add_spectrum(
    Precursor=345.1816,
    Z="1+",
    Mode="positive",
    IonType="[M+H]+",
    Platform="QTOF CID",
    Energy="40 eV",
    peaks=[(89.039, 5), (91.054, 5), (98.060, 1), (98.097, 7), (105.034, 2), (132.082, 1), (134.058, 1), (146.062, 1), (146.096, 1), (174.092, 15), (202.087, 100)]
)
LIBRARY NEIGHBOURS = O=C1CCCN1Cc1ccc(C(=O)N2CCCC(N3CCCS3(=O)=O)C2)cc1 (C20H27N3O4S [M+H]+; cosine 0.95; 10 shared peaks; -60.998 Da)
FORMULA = C19H24N2O4
DIAGNOSTIC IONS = 105.034 = benzoyl, 91.054 = benzyl/tropylium
SMILES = O=C(NC1(C(=O)O)CCCCC1)c1ccc(CN2CCCC2=O)cc1
NAME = 1-{4-[(2-oxopyrrolidin-1-yl)methyl]benzamido}cyclohexane-1-carboxylic acid
